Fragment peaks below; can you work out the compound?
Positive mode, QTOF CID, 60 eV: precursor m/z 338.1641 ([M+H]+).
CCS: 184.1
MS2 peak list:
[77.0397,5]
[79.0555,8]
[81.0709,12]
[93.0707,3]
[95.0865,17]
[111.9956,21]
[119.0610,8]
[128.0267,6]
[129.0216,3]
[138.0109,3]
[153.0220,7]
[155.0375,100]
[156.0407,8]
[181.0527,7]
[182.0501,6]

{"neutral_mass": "337.1557", "precursor_ion": "C17H25ClN3O2+", "fragments": "155.0375 C7H8ClN2+; 111.9956 C5H3ClN+; 95.0865 C7H11+; 81.0709 C6H9+; 79.0555 C6H7+", "formula": "C17H24ClN3O2", "rdbe": "7", "groups": "amide; alcohol; aniline nitrogen; pyridine; piperazine; aryl chloride", "smiles": "O=C(CC1CCCCC1O)N1CCN(c2ccc(Cl)cn2)CC1"}
